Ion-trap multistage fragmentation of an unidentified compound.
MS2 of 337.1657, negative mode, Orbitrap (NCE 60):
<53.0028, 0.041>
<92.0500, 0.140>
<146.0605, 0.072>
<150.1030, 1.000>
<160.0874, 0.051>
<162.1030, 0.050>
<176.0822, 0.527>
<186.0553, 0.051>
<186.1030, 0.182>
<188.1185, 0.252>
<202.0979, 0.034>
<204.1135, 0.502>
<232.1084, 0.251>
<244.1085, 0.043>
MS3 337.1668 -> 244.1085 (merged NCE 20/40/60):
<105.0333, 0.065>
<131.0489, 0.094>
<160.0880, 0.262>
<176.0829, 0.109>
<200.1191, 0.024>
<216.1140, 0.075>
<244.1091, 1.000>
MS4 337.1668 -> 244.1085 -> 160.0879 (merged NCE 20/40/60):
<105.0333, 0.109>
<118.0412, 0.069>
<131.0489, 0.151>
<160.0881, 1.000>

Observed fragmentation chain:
C19H21N4O2- -(C6H7N)-> C13H14N3O2- -(C4H4O2)-> C9H10N3-
Which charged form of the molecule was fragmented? [M-H]-
Elemental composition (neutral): C19H22N4O2
Structure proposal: O=C(Nc1cc(C2CCCC2)[nH]n1)C1CC(=O)N(c2ccccc2)C1
